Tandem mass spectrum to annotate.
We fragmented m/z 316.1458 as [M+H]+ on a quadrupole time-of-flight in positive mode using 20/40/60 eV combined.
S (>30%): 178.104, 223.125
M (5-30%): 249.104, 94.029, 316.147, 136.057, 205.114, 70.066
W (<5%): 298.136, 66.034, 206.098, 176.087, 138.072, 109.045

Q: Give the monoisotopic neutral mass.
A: 315.1383
Q: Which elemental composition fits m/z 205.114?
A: C12H14FN2+
Q: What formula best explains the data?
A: C17H18FN3O2
Q: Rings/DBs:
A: 10
Q: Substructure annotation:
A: amide, lactam, benzene ring, aryl fluoride
Q: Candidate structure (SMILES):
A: Cc1ccc(F)c(N2CCCC(NC(=O)c3ccc[nH]3)C2=O)c1
Q: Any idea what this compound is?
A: N-[1-(2-fluoro-5-methylphenyl)-2-oxopiperidin-3-yl]-1H-pyrrole-2-carboxamide
